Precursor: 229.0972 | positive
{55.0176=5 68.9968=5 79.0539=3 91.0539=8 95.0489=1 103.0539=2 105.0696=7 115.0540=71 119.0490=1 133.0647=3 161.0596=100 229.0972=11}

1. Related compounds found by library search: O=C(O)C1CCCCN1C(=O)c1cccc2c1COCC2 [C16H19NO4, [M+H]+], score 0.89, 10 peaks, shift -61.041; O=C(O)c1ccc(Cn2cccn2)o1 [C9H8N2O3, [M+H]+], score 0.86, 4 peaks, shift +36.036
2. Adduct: [M+H]+
3. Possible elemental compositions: C13H12N2O2 (+0.2 ppm), C5H14ClFN6O (-1.1 ppm), C10H16ClF3 (+2.9 ppm), C8H15F3N2S (-3.9 ppm); 8 CHNOPSFCl formulas within 5 ppm
4. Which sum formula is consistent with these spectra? C13H12N2O2
5. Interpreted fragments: 161.0596 C10H9O2+; 115.0540 C9H7+; 105.0696 C8H9+; 91.0539 C7H7+; 68.9968 C3HO2+
6. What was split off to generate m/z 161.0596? C3H4N2
7. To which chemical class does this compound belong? Cinnamic acids and derivatives / Cinnamic acids
8. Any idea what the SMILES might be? O=C(O)C=Cc1ccc(Cn2ccnc2)cc1
9. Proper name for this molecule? ozagrel
10. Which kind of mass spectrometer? Orbitrap ID-X
11. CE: merged NCE 20/30/60
